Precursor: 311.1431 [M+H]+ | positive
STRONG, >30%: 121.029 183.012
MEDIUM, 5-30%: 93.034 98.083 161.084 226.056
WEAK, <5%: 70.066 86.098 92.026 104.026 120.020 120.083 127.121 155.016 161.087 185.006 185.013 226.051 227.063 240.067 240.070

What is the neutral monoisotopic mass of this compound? 310.1351. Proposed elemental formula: C15H22N2O3S. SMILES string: S(C)(=O)(=O)c1ccc(C(=O)N2CCN(C)CC2CC)cc1. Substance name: 2-ethyl-1-(4-methanesulfonylbenzoyl)-4-methylpiperazine. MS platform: Bruker timsTOF Pro 2. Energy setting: 40 eV. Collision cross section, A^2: 203.4.
